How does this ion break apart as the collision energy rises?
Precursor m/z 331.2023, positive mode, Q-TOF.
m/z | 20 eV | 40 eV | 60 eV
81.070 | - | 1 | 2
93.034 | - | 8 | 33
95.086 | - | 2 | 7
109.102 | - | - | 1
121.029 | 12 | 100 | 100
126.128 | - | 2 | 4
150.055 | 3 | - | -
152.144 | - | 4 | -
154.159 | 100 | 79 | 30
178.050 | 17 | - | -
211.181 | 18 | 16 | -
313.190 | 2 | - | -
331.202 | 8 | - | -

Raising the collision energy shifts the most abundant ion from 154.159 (C10H20N+) to 121.029 (C7H5O2+).
Question: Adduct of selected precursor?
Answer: [M+H]+
Question: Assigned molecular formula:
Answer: C19H26N2O3
Question: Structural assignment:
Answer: O=C(NCC(=O)N1CCCC(C2CCC2)CC1)c1ccc(O)cc1
